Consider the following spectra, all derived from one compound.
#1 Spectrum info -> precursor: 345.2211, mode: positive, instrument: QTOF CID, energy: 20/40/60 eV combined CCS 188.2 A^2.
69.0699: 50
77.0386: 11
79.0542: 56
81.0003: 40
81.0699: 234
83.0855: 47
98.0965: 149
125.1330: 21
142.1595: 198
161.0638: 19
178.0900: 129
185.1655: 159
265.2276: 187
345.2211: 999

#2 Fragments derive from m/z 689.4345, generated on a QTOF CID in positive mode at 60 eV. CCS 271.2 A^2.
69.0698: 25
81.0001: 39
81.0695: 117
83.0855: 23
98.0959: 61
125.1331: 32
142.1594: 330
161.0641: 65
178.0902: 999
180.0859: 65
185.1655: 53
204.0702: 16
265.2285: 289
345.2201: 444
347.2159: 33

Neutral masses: 344.2138 from 345.2211 as [M+H]+; 344.2136 from 689.4345 as [2M+H]+.
Assigned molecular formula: C17H32N2O3S. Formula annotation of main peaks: from the [2M+H]+ precursor, 345.2201 C17H33N2O3S+, 265.2285 C16H29N2O+, 178.0902 C7H16NO2S+, 142.1594 C9H20N+, 81.0695 C6H9+. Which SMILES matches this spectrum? CCC1CCCC(CNC(=O)NC2CCCC(S(C)(=O)=O)C2)C1.
